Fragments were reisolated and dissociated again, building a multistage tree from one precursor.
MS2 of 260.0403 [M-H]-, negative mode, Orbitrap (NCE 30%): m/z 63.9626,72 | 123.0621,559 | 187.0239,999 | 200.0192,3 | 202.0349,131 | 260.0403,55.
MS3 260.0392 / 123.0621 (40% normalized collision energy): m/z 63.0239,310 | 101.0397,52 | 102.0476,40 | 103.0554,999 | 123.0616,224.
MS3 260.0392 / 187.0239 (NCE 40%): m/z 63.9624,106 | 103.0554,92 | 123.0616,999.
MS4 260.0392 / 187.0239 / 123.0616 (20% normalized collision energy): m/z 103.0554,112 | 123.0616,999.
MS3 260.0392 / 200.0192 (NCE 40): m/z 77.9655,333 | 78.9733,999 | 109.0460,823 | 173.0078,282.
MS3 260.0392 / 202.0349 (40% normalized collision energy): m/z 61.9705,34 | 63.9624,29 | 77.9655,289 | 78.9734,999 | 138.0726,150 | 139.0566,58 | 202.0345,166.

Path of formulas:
C10H11FNO4S-, minus C2H3NO4S gives C8H8F-
C10H11FNO4S-, minus C2H3NO2 gives C8H8FO2S-, minus O2S gives C8H8F-
C10H11FNO4S-, minus C2H4O2 gives C8H7FNO2S-
C10H11FNO4S-, minus C2H2O2 gives C8H9FNO2S-
Identify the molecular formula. C10H12FNO4S
Give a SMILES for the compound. Cc1cc(F)cc(C)c1S(=O)(=O)NCC(=O)O
